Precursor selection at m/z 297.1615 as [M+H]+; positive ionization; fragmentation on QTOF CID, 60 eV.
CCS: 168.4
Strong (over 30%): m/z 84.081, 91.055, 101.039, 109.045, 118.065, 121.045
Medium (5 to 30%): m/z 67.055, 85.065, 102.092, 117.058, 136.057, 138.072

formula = C15H21FN2O3
groups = alcohol; methoxy; urea; benzene ring; pyrrolidine; aryl fluoride
smiles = COC(CNC(=O)N1CCCC1CO)c1ccc(F)cc1
